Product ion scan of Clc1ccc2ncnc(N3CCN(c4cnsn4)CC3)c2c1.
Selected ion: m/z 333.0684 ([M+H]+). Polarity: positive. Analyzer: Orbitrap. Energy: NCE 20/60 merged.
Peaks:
mz[44.049]=3 "C2H6N+"
mz[111.996]=3 "C3H2N3S+"
mz[128.028]=3 "C4H6N3S+"
mz[154.043]=3 "C6H8N3S+"
mz[165.021]=13 "C8H6ClN2+"
mz[179.037]=43
mz[206.048]=31 "C10H9ClN3+"
mz[333.068]=100 "C14H14ClN6S+"
